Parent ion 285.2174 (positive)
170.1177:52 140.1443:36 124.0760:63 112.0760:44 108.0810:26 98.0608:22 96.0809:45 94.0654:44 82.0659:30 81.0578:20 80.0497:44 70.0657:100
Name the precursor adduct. [M+H]+. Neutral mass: 284.2100. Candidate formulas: C15H28N2O3 (+0.5 ppm), C8H25FN8O2 (+5.9 ppm), C13H25FN6 (-8.3 ppm), C13H27F3N2O (+9.1 ppm); 6 CHNOPSFCl formulas within 10 ppm. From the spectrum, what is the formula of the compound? C15H28N2O3. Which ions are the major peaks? 170.1177 C9H16NO2+, 140.1443 C9H18N+, 124.0760 C7H10NO+, 112.0760 C6H10NO+, 96.0809 C6H10N+, 94.0654 C6H8N+, 80.0497 C5H6N+, 70.0657 C4H8N+. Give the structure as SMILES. CC(C)(C)CN1CCCC(N2CCOCC2CO)C1=O. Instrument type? Bruker timsTOF Pro 2. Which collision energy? 60 eV. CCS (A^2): 168.6.
